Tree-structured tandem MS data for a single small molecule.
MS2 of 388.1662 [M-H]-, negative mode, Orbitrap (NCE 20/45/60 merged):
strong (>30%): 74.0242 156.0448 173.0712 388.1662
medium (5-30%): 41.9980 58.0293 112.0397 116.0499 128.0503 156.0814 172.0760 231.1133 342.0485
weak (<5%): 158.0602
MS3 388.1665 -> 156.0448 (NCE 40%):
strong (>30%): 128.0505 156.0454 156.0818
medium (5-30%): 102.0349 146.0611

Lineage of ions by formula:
C23H22N3O3- -(C13H16N2O2)-> C10H6NO-
Best-fit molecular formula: C23H23N3O3
In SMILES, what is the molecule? C(C1COCC(=O)N1)C1CN(C(=O)Cn2ccc3ccccc32)c2ccccc21
